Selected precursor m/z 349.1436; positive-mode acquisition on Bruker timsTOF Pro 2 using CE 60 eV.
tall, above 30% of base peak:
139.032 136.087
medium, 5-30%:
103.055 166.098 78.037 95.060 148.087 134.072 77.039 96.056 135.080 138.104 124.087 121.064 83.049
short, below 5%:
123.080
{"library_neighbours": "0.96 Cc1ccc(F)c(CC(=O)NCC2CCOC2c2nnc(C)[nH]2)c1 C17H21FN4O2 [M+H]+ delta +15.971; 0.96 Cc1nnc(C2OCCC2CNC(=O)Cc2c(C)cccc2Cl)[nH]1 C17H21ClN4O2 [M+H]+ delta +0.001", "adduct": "[M+H]+", "formula": "C17H21ClN4O2", "smiles": "Cc1nnc(C2OCCC2CNC(=O)Cc2cccc(C)c2Cl)[nH]1"}
